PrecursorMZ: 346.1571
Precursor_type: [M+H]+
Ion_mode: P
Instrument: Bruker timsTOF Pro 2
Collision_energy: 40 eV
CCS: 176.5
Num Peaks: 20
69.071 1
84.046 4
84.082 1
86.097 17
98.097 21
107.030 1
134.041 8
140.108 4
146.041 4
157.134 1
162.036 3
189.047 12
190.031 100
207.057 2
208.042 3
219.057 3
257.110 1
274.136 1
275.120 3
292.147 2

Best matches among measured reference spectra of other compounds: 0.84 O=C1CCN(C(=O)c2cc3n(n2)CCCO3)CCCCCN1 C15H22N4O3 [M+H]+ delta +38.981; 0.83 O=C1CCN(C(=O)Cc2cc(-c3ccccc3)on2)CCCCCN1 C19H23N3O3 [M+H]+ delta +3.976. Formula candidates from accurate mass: C18H20FN3O3 (+2.8 ppm), C12H21FN7O2P (+5.8 ppm), C14H26ClF2NO4 (-5.8 ppm), C13H26F3N3S2 (-6.4 ppm); 59 CHNOPSFCl formulas within 10 ppm. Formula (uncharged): C18H20FN3O3. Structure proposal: O=C1CCN(C(=O)c2cc3cc(F)ccc3nc2O)CCCCCN1.
